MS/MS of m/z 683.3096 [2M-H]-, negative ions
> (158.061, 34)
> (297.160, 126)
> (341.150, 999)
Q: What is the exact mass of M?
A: 342.1580
Q: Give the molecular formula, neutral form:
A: C19H22N2O4
Q: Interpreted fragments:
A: 341.150 C19H21N2O4-; 297.160 C18H21N2O2-; 158.061 C10H8NO-
Q: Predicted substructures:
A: carboxylic acid, amide, benzene ring, pyridine, pyrrolidine
Q: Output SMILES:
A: CC(C)C1(C(=O)O)CCN(C(=O)Cn2ccc(=O)c3ccccc32)C1
Q: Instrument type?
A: Bruker timsTOF Pro 2
Q: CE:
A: 40 eV
Q: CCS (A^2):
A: 259.2
